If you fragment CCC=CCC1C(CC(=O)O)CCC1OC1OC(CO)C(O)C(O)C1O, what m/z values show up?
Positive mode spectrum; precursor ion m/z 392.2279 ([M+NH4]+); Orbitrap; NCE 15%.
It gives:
"mass/charge","intensity","annotation"
"135.1169","19","C10H15+"
"141.0909","5","C8H13O2+"
"153.1272","3","C10H17O+"
"177.1277","6","C12H17O+"
"180.0870","3",""
"195.1384","100","C12H19O2+"
"213.1493","9","C12H21O3+"
